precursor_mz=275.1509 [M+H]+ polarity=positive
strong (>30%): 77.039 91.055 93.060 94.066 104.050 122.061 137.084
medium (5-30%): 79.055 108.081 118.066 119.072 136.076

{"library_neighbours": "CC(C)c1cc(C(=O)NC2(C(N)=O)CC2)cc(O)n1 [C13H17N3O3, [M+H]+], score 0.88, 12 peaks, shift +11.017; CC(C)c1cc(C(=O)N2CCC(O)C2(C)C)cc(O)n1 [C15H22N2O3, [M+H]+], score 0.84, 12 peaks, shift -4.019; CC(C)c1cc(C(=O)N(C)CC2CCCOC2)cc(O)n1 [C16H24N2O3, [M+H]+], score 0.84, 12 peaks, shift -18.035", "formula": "C14H18N4O2", "smiles": "CC(C)c1cc(C(=O)N(C)c2cnn(C)c2)cc(O)n1", "name": "2-hydroxy-N-methyl-N-(1-methyl-1H-pyrazol-4-yl)-6-(propan-2-yl)pyridine-4-carboxamide", "instrument": "Bruker timsTOF Pro 2", "collision_energy": "60 eV", "ccs": "167.1"}
